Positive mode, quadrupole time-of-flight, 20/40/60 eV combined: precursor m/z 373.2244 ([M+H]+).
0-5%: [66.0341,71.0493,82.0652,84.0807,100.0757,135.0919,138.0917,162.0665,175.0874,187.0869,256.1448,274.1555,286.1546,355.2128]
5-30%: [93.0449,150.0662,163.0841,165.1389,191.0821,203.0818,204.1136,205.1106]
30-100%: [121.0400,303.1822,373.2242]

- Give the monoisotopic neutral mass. 372.2161
- Determine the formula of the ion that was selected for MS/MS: C20H29N4O3+
- For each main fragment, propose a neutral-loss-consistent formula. 303.1822 C16H23N4O2+, 191.0821 C10H11N2O2+, 121.0400 C6H5N2O+
- Fragment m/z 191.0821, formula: C10H11N2O2+
- Which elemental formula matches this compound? C20H28N4O3
- Present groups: amide, lactam, pyridine, piperidine
- Proposed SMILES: CC(C)C(=O)Nc1cc(C(=O)N2CCC(N3CCCCC3=O)CC2)ccn1
- Name: 2-methyl-N-(4-{2-oxo-[1,4'-bipiperidine]-1'-carbonyl}pyridin-2-yl)propanamide
